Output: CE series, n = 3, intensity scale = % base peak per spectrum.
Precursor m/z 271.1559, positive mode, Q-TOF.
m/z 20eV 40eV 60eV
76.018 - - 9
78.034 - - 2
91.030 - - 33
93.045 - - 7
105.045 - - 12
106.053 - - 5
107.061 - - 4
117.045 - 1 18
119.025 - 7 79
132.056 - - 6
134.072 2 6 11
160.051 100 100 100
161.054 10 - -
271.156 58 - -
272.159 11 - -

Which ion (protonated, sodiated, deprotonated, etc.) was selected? [M+H]+. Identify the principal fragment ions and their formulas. 160.051 C8H6N3O+; 134.072 C7H8N3+; 117.045 C7H5N2+; 105.045 C6H5N2+; 91.030 C5H3N2+. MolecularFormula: C15H18N4O. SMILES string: CC1CC1C1CC1NC(=O)Nc1ccc2nccn2c1. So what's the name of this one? 1-{imidazo[1,2-a]pyridin-6-yl}-3-[(1RS,1'RS&,2SR,2'RS&)-2'-methyl-[1,1'-bi(cyclopropane)]-2-yl]urea.
